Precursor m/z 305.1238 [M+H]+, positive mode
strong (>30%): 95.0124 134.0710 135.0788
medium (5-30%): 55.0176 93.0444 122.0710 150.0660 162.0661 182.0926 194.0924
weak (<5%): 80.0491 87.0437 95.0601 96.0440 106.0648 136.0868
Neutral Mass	304.1172
Candidate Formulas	C9H17ClN8O2 (+0.7 ppm), C14H16N4O4 (-2.1 ppm), C15H17FN4S (+2.4 ppm), C7H21FN6O2S2 (+4.5 ppm); 19 CHNOPSFCl formulas within 5 ppm
Formula	C14H16N4O4
Fragments	194.0924 C9H12N3O2+, 162.0661 C8H8N3O+, 135.0788 C7H9N3+, 134.0710 C7H8N3+, 122.0710 C6H8N3+, 95.0124 C5H3O2+, 93.0444 C5H5N2+, 55.0176 C3H3O+
Smiles	COC(=O)C1CCc2nnc(CNC(=O)c3ccco3)n2C1
Instrument	Orbitrap ID-X
Collision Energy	60% (normalized)
